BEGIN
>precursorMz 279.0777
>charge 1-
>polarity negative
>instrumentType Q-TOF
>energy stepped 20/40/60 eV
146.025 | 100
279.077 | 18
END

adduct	[M-H]-
formula	C16H12N2O3
smiles	Cc1cccc(-c2nnc(-c3ccccc3C(=O)O)o2)c1
